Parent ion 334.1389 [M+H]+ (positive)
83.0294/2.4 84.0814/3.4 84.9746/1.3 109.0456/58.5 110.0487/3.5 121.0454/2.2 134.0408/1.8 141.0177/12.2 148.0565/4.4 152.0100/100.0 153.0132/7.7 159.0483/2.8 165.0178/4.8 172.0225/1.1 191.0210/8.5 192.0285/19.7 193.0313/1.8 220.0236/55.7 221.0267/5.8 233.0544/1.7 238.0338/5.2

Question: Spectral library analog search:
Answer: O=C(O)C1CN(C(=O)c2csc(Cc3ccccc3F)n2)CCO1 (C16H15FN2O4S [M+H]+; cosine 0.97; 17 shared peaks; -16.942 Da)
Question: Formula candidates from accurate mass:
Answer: C17H20FN3OS (+1.5 ppm), C10H25Cl2N5O3 (-5.5 ppm), C14H24FN3OS2 (-8.6 ppm), C10H25FN3O4PS (+8.6 ppm); 52 CHNOPSFCl formulas within 10 ppm
Question: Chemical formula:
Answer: C17H20FN3OS
Question: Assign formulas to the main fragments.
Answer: 238.0338 C14H8NOS+, 220.0236 C11H7FNOS+, 192.0285 C10H7FNS+, 109.0456 C7H6F+, 84.0814 C5H10N+
Question: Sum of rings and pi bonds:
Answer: 9
Question: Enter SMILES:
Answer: CNC1CCN(C(=O)c2csc(Cc3ccccc3F)n2)CC1
Question: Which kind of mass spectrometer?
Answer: Bruker timsTOF Pro 2
Question: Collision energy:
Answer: 60 eV
Question: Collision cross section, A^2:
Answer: 168.6
